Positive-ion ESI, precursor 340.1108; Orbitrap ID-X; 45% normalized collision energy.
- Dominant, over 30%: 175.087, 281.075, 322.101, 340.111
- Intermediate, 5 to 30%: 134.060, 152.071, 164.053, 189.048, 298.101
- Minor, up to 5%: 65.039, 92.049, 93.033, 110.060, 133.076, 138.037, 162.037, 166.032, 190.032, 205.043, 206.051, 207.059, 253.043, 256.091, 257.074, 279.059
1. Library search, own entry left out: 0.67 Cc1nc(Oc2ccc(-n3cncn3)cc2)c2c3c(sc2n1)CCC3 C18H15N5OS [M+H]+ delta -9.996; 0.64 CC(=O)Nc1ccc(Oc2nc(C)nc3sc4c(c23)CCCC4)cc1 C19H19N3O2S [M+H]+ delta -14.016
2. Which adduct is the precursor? [M+H]+
3. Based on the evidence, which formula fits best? C18H17N3O2S
4. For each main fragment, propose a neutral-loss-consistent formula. 322.101 C18H16N3OS+; 298.101 C16H16N3OS+; 281.075 C16H13N2OS+; 189.048 C10H9N2S+; 134.060 C8H8NO+
5. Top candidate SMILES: CC(=O)Nc1cccc(Oc2nc(C)nc3sc4c(c23)CCC4)c1
